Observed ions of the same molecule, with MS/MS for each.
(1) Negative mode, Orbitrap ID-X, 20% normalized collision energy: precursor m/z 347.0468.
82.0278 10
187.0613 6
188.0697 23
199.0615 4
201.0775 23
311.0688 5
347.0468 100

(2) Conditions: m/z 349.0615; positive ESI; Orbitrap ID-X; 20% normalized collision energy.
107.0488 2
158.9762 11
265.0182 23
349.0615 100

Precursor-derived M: 348.0541 from 347.0468 as [M-H]-; 348.0542 from 349.0615 as [M+H]+.
FORMULA	C16H14Cl2N4O
FRAGMENTS	from the [M+H]+ precursor, 265.0182 C14H11Cl2O+; 158.9762 C7H5Cl2+
SMILES	Clc1ccc(COc2cccc(CNc3ncn[nH]3)c2)c(Cl)c1
